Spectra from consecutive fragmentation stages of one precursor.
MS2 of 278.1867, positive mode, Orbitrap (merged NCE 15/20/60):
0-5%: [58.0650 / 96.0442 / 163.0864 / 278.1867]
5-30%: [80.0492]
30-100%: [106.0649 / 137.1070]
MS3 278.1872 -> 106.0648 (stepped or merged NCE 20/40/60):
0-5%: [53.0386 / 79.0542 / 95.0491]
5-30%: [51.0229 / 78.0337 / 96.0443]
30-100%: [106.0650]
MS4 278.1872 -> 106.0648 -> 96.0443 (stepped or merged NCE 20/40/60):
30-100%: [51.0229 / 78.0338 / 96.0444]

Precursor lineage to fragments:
C15H24N3O2+ -(C8H16N2O2)-> C7H8N+
1. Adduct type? [M+H]+
2. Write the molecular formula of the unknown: C15H23N3O2
3. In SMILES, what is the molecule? CC(c1ccccn1)N(C)C(=O)NCC1CCOCC1
